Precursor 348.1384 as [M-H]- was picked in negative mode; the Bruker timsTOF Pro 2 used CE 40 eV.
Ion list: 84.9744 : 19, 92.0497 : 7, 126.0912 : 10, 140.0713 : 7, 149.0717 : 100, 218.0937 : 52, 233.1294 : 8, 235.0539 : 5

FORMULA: C17H23N3O3S
SMILES: O=C(Nc1ccc(C(=O)NC)cc1)C1CSCN1C(=O)C(C)CC
NAME: 3-(2-methylbutanoyl)-N-[4-(methylcarbamoyl)phenyl]-1,3-thiazolidine-4-carboxamide
